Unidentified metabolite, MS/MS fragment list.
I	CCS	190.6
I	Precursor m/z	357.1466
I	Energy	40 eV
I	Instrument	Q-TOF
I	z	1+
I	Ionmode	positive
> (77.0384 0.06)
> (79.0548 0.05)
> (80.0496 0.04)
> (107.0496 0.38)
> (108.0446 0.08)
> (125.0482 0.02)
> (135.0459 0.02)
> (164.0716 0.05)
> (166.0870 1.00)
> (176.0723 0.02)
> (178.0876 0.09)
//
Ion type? [M+H]+
Which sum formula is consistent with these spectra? C19H20N2O5
Top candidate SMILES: O=C(COc1ccccc1)NCC(=O)Nc1ccc2c(c1)OCCCO2
